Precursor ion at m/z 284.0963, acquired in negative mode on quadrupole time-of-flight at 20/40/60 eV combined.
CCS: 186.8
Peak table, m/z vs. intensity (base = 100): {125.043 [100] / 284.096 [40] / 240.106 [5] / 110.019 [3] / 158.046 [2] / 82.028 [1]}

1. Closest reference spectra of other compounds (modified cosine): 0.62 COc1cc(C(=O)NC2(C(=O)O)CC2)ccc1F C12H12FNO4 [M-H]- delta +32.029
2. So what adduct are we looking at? [M-H]-
3. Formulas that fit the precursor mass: C13H19NO4S (+0.3 ppm), C17H11N5 (+7.5 ppm), C9H19NO9 (-8.4 ppm); 29 CHNOPSFCl formulas within 10 ppm
4. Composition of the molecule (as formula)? C13H19NO4S
5. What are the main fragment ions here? 240.106 C12H18NO2S-; 125.043 C7H9S-
6. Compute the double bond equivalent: 5
7. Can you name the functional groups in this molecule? carboxylic acid; amide; methoxy; thiophene
8. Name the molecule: 4-methoxy-2-{[5-(propan-2-yl)thiophen-2-yl]formamido}butanoic acid
9. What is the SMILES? COCCC(NC(=O)c1ccc(C(C)C)s1)C(=O)O
